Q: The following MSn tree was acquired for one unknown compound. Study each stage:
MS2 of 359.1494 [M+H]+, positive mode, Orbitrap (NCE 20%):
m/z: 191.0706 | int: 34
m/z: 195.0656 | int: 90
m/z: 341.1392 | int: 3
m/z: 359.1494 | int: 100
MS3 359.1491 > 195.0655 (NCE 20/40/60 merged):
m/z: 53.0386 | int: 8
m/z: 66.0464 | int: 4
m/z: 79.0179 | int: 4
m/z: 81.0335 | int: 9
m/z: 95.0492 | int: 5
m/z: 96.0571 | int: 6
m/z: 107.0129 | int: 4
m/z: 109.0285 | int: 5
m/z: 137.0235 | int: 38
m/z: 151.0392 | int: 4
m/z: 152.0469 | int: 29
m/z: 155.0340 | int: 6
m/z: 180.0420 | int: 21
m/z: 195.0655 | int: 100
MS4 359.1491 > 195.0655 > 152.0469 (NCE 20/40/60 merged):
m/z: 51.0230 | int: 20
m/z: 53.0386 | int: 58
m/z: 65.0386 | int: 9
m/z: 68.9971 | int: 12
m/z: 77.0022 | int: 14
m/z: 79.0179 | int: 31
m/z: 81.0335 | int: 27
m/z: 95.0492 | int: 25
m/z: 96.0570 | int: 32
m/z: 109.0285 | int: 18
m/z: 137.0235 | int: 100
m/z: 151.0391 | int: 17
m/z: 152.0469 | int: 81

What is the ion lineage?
C20H23O6+ -(C10H12O2)-> C10H11O4+ -(C2H3O)-> C8H8O3+
Q: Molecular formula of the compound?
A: C20H22O6
Q: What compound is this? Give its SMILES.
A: COc1cc(OC)c(C(=O)C=Cc2ccc(OC)c(OC)c2)c(OC)c1
Q: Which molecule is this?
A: 3,4,2',4',6'-PENTAMETHOXYCHALCONE
